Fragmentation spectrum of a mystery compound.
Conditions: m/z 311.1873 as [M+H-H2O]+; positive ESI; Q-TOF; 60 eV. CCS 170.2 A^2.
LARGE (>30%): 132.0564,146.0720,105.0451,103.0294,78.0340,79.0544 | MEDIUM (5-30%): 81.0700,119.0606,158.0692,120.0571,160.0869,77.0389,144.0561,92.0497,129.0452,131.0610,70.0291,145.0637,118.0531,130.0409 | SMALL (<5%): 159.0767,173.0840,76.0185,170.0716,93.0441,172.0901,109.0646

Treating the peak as [M+H-H2O]+ leaves a neutral of 311.1873 + 17.0033 = 328.1906 Da.
How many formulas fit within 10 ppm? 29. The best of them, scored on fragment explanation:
C15H25FN4O3 -1.5 ppm, 90%
C18H24N4O2 +2.0 ppm, 95%
C15H28N4O2S -8.3 ppm, 90%
C18H24N4O2 accounts for the largest share of fragment intensity and is selected (+2.0 ppm, RDBE 9).
Subformula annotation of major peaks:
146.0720 C8H8N3+, loss of C10H15NO
132.0564 C7H6N3+, loss of C11H17NO
105.0451 C6H5N2+, loss of C12H18N2O
103.0294 C6H3N2+, loss of C12H20N2O
78.0340 C5H4N+, loss of C13H19N3O
Which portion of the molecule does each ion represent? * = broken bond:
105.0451 *c1ncccc1C#N
103.0294 *c1ncccc1C#N
78.0340 *c1cccnc1*
Pretty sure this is CC(O)(CC(=O)N1CCCN(c2ncccc2C#N)CC1)C1CC1 - formula checks out as C18H24N4O2.
